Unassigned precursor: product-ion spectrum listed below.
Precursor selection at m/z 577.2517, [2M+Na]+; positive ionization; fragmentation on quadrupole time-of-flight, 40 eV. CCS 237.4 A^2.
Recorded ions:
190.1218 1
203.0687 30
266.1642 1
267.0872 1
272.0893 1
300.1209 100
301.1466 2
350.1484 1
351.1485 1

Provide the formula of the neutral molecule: C15H19NO4. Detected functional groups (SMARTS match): carboxylic acid, amide, benzene ring. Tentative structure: Cc1ccc(OCC(=O)NC2(C(=O)O)CCC2)c(C)c1.
